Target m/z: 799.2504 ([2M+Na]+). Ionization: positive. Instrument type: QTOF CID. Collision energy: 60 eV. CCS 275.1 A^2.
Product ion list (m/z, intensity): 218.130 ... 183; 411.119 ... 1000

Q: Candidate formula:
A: C19H21ClN4O3
Q: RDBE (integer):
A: 11
Q: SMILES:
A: CC(C)C(=O)Nc1cc(C(=O)NCCNC(=O)c2ccc(Cl)cc2)ccn1
